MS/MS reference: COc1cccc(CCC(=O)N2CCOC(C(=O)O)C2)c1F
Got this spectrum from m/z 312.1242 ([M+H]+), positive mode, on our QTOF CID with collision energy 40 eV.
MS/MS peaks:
strong (>30%): 86.0603 139.0554 153.0713
medium (5-30%): 103.0549 132.0664 138.0479
weak (<5%): 109.0449 121.0445
CCS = 157.3
